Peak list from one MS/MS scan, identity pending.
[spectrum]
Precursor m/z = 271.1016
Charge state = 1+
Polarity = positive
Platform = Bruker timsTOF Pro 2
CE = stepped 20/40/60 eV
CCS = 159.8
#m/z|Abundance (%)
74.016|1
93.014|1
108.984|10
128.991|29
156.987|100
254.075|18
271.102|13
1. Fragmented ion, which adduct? [M+H]+
2. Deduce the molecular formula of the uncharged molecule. C13H16ClFN2O
3. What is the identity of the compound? 1-[1-(4-chloro-2-fluorobenzoyl)piperidin-4-yl]methanamine
4. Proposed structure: NCC1CCN(C(=O)c2ccc(Cl)cc2F)CC1
